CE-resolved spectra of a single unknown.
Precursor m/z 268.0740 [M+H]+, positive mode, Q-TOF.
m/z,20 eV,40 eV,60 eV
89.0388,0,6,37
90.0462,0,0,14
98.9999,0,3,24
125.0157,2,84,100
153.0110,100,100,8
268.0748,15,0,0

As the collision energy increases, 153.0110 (C8H6ClO+) gives way to 125.0157 (C7H6Cl+) as the dominant ion.
1. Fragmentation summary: 153.0110 C8H6ClO+, 125.0157 C7H6Cl+, 90.0462 C7H6+, 89.0388 C7H5+
2. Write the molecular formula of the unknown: C13H14ClNO3
3. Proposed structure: Cc1cc(Cl)ccc1C(=O)N1CCC(C(=O)O)C1
4. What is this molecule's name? 1-(4-chloro-2-methylbenzoyl)pyrrolidine-3-carboxylic acid
